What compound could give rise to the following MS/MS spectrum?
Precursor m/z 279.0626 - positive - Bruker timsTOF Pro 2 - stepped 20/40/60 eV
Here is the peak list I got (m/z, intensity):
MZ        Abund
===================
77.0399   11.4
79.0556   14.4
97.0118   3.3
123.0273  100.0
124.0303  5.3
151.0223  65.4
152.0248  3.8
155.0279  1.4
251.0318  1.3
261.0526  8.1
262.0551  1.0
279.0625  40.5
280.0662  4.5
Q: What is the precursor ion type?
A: [M+H]+
Q: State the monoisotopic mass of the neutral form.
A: 278.0548
Q: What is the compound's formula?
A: C13H14N2OS2
Q: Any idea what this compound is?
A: 3-cyclopropyl-N-(4,5-dimethyl-1,3-thiazol-2-yl)thiophene-2-carboxamide
Q: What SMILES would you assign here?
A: Cc1nc(NC(=O)c2sccc2C2CC2)sc1C
